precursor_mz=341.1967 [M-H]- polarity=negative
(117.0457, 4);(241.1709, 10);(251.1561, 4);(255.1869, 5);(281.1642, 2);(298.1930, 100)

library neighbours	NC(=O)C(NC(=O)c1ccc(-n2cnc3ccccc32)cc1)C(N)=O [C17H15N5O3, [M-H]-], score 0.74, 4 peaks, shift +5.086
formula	C19H26N4O2
rdbe	9
smiles	NC(=O)NC(=O)CNc1ccccc1NC12CC3CC(CC(C3)C1)C2
instrument	Bruker timsTOF Pro 2
collision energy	40 eV
ccs	181.9
